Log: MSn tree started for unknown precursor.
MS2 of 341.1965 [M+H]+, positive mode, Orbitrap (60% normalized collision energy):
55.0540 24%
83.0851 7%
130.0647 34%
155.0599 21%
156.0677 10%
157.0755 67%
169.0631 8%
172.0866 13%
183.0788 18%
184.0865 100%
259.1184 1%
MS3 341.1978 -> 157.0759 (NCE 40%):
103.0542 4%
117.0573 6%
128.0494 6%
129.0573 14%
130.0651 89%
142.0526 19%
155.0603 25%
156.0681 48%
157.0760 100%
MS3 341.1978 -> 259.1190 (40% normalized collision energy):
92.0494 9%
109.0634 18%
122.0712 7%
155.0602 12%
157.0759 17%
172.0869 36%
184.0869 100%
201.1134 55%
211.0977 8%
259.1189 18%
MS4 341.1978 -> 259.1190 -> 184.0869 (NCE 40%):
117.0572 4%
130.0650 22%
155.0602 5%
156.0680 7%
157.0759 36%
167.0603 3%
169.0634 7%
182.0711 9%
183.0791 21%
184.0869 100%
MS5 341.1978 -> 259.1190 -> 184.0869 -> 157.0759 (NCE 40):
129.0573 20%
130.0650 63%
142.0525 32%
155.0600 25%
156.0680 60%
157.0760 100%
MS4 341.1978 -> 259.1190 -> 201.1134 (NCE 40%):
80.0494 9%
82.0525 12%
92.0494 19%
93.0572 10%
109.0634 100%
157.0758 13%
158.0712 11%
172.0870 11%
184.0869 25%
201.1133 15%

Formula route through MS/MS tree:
C19H25N4O2+ -(C9H16N2O2)-> C10H9N2+
C19H25N4O2+ -(C6H10)-> C13H15N4O2+ -(C2H5NO2)-> C11H10N3+ -(CHN)-> C10H9N2+
C19H25N4O2+ -(C6H10)-> C13H15N4O2+ -(C2H2O2)-> C11H13N4+
1. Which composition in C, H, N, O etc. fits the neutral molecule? C19H24N4O2
2. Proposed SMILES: O=C(COC1CCCCC1)N1CCc2[nH]cnc2C1c1cccnc1
